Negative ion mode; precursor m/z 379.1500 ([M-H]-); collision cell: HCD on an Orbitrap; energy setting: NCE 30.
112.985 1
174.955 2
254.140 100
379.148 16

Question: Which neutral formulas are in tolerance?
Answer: C17H19F3N6O (+0.1 ppm), C19H22F6O (-0.5 ppm), C14H28F4N2OS2 (-1.7 ppm), C30H20 (+2.0 ppm), C14H26ClFN6OS (+3.0 ppm); 54 CHNOPSFCl formulas within 5 ppm
Question: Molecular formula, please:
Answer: C17H19F3N6O
Question: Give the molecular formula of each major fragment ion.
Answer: 254.140 C14H16N5-
Question: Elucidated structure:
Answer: C(C)C1CN(C(=O)NCC(F)(F)F)CC1c1cnc2cnc3[nH]ccc3n12
Question: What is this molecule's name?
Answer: Upadacitinib
